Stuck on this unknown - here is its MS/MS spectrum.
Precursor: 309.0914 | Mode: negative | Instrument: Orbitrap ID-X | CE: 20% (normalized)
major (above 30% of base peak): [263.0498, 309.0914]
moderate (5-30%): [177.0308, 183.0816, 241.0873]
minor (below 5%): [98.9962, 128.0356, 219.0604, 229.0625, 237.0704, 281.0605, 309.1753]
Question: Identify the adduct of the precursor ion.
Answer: [M-H]-
Question: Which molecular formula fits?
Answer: C14H18N2O4S
Question: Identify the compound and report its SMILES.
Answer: CCOC(=O)CNC(=O)c1ccnc(OC2CCSC2)c1
